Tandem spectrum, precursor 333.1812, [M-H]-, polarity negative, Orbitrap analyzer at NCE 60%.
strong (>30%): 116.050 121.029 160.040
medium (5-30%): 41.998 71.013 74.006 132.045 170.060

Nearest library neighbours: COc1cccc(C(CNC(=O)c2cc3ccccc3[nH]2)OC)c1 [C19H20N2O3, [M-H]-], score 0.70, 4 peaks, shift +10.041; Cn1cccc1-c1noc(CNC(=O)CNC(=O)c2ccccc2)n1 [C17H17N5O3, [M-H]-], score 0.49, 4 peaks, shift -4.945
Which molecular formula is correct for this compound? C18H26N2O4
Q: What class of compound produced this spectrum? Organic acids and derivatives > Carboxylic acids and derivatives > Amino acids, peptides, and analogues
What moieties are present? carboxylic acid, amide, benzene ring
Suggested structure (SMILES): CCCN(CCC)C(=O)C(CCC(=O)O)NC(=O)c1ccccc1
Title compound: proglumide
